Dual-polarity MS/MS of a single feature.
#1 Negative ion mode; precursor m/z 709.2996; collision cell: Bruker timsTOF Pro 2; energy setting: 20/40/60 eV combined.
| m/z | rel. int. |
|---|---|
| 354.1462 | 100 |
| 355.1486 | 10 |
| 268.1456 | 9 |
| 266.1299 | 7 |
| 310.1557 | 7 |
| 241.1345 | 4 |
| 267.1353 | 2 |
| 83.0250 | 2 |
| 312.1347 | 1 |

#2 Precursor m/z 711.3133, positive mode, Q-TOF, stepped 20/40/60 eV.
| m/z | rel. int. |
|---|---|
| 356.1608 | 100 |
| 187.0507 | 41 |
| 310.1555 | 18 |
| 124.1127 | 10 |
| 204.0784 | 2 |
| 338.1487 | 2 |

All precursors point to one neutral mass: 355.1534 from 709.2996 as [2M-H]-; 355.1530 from 711.3133 as [2M+H]+.
Formula	C19H21N3O4
Fragments	from the [2M-H]- precursor, 354.1462 C19H20N3O4-; 310.1557 C18H20N3O2-; 268.1456 C16H18N3O-; 266.1299 C16H16N3O-
Smiles	Cc1nc(-c2cccc(C(=O)N3C(C(=O)O)CC4CCCCC43)c2)no1
